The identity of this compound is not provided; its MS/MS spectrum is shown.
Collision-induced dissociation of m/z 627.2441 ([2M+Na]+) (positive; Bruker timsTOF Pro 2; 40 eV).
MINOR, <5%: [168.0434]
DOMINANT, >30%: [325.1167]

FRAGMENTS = 325.1167 C16H18N2NaO4+
FORMULA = C16H18N2O4
GROUPS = ester, amide, methoxy, benzene ring
SMILES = CCC(C)(NC(=O)c1cc(-c2ccccc2)on1)C(=O)OC
NAME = methyl 2-methyl-2-[(5-phenyl-1,2-oxazol-3-yl)formamido]butanoate
